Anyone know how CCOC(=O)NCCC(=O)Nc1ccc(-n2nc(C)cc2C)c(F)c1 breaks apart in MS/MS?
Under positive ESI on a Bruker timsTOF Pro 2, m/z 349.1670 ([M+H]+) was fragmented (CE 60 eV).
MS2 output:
125.051 312
138.072 335 C8H9FN+
145.076 558
150.059 999 C8H7FN2+
163.067 289 C9H8FN2+
165.078 453
166.078 574
206.109 649 C11H13FN3+
CCS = 189.3
